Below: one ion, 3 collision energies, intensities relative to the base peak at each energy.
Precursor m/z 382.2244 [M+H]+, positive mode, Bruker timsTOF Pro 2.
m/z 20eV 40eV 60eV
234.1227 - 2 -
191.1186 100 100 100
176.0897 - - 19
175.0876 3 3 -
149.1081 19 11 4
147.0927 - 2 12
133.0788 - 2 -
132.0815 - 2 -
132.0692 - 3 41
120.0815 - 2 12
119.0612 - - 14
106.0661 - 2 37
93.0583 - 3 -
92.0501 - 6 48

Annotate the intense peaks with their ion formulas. 191.1186 C11H15N2O+; 149.1081 C9H13N2+; 147.0927 C9H11N2+; 132.0692 C8H8N2+; 119.0612 C7H7N2+; 92.0501 C6H6N+. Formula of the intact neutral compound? C21H27N5O2. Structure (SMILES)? CC1CN(c2ccc(CNC(=O)N(Cc3ccccn3)C3CC3)cn2)CCO1.
